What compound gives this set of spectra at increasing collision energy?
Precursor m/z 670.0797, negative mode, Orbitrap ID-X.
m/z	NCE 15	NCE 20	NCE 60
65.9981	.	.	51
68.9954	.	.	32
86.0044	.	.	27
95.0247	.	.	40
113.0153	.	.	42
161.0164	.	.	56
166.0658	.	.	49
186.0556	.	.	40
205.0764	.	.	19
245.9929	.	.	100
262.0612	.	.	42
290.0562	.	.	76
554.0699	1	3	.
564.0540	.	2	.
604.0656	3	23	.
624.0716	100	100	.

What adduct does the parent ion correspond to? [M+HCOO]-
Which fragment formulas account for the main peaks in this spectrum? 624.0716 C26H16ClF9N3O3-; 604.0656 C26H15ClF8N3O3-; 166.0658 C12H8N-; 113.0153 C4H2FN2O-; 95.0247 C4H3N2O-; 86.0044 C3HFNO-; 68.9954 CF3-; 65.9981 C3NO-
Write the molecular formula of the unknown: C26H17ClF9N3O3
How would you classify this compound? Naphthalenes / Naphthalenecarboxylic acids and derivatives
Annotation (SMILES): O=C(CNC(=O)c1ccc(C2=NOC(c3cc(Cl)cc(C(F)(F)F)c3)(C(F)(F)F)C2)c2ccccc12)NCC(F)(F)F
Compound: Afoxolaner
